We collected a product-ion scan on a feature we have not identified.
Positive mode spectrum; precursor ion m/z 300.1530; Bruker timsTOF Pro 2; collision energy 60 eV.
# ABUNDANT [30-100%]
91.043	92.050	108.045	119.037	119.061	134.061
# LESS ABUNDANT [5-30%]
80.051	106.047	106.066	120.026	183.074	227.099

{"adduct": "[M+H]+", "formula": "C14H19F2N3O2", "smiles": "CN(C)Cc1ccc(C(=O)N2CCOCC(F)(F)C2)cn1"}
